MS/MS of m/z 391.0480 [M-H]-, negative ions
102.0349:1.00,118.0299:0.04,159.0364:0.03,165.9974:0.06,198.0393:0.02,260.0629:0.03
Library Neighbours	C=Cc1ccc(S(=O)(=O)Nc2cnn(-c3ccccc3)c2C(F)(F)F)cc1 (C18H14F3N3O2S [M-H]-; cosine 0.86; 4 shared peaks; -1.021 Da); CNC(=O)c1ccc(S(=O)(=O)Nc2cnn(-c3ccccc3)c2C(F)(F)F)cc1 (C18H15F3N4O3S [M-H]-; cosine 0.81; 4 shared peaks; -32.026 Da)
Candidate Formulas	C17H11F3N4O2S (-0.5 ppm), C11H19ClF2N4O3S2 (-0.6 ppm), C11H14Cl2F4N6O (+2.7 ppm), C21H13ClN2O4 (-2.8 ppm), C17H8F4N4O3 (+5.2 ppm); 230 CHNOPSFCl formulas within 10 ppm
Formula	C17H11F3N4O2S
Precursor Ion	C17H10F3N4O2S-
Groups	nitrile, sulfonamide, benzene ring, pyrazole, trifluoromethyl
Smiles	c1cccc(-n2ncc(NS(=O)(=O)c3cccc(C#N)c3)c2C(F)(F)F)c1
Instrument	Bruker timsTOF Pro 2
Collision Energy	60 eV
Ccs	182.8
